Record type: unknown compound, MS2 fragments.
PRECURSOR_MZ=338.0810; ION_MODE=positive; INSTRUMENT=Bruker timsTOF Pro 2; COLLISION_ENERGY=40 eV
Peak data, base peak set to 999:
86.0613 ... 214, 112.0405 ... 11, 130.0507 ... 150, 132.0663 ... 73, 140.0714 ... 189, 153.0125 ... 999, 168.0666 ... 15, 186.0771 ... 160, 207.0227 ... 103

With [M+H]+ as the ion type, we get M = 338.0810 - 1.0073 = 337.0737.
Formula: C14H15N3O5S, +1.4 ppm, RDBE 9 (one of 91 candidates at 10 ppm).
Interpretation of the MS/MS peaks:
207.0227 C9H7N2O2S+, loss of C5H9NO3
186.0771 C8H12NO4+, loss of C6H4N2OS
153.0125 C6H5N2OS+, loss of C8H11NO4
140.0714 C7H10NO2+, loss of C7H6N2O3S
132.0663 C5H10NO3+, loss of C9H6N2O2S
130.0507 C5H8NO3+, loss of C9H8N2O2S
86.0613 C4H8NO+, loss of C10H8N2O4S
Structural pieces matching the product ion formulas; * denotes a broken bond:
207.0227 *C(=O)CCn1cnc2sccc2c1=O
186.0771 *CCC(=O)N1CCOCC1C(=O)O
153.0125 *n1cnc2sccc2c1=O
140.0714 *CCC(=O)N1CCOCC1*
The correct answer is 4-(3-{4-oxo-3H,4H-thieno[2,3-d]pyrimidin-3-yl}propanoyl)morpholine-3-carboxylic acid, C14H15N3O5S, SMILES O=C(O)C1COCCN1C(=O)CCn1cnc2sccc2c1=O.
